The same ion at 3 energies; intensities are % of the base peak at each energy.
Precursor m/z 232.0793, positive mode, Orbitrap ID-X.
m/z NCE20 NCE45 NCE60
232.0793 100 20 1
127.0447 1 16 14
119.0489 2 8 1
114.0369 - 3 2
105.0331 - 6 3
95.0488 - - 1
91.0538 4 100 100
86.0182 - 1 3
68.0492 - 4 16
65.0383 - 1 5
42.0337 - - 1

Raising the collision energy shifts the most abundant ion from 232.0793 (C13H14NOS+) to 91.0538 (C7H7+).
What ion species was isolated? [M]+
Elemental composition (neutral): C13H14NOS+
Proposed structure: Cc1sc[n+](CC(=O)c2ccccc2)c1C
Compound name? Alagebrium
